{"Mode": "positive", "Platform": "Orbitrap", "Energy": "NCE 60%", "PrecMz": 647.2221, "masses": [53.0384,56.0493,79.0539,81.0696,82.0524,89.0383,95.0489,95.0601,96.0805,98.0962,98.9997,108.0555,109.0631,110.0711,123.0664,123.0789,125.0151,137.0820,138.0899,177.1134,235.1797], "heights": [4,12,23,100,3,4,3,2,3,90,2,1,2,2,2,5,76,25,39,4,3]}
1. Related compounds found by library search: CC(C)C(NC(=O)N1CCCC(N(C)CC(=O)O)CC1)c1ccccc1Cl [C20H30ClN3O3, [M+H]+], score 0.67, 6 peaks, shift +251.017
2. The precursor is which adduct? [M+H]+
3. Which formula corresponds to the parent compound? C30H39ClN6O4S2
4. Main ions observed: 138.0899 C6H10N4+; 137.0820 C6H9N4+; 125.0151 C7H6Cl+; 98.0962 C6H12N+; 81.0696 C6H9+
5. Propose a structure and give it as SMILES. C1CC(N)CCC1N(Cc1ccnc(NC)n1)S(=O)(=O)c1ccc(S(=O)(=O)N(Cc2ccc(Cl)cc2)C2CCCC2)cc1
6. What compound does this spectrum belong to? Deltasonamide 2
